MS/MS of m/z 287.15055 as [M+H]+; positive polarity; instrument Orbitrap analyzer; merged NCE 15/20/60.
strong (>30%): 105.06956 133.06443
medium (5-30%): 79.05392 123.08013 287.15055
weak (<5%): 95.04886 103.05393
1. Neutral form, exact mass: 286.1430
2. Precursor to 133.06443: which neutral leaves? C6H10N4O
3. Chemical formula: C15H18N4O2
4. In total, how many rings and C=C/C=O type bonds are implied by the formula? 9
5. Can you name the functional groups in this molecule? amide; alcohol; benzene ring
6. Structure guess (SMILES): c1(C(=O)N2CC(n3cc(CO)nn3)C2)cc(C)ccc1C
